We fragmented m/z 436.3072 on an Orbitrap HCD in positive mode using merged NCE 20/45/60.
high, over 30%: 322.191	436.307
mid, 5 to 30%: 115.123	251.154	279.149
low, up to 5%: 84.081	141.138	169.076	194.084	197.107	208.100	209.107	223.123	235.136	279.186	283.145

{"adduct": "[M+H]+", "neutral_mass": "435.2998", "candidate_formulas": "C26H37N5O (+0.3 ppm), C18H38F5N5O (+0.6 ppm), C25H42ClN3O (-3.9 ppm); 15 CHNOPSFCl formulas within 5 ppm", "formula": "C26H37N5O", "smiles": "C1CCCCN(c2ccc(-c3cccc(C(=O)NCCN4CCN(CC)CC4)c3)cn2)C1", "name": "3-[6-(AZEPAN-1-YL)PYRIDIN-3-YL]-N-[2-(4-ETHYLPIPERAZIN-1-YL)ETHYL]BENZAMIDE"}
